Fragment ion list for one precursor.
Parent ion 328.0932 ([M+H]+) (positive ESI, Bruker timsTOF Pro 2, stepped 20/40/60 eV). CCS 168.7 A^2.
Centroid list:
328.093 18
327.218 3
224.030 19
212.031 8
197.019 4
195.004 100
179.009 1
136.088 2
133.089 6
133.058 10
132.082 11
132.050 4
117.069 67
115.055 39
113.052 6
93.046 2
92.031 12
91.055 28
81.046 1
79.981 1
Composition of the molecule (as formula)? C14H15F2N3O2S. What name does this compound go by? N-({bicyclo[4.2.0]octa-1,3,5-trien-7-yl}methyl)-1-(2,2-difluoroethyl)-1H-pyrazole-4-sulfonamide. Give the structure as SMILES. c1cccc2c1CC2CNS(=O)(=O)c1cnn(CC(F)F)c1.
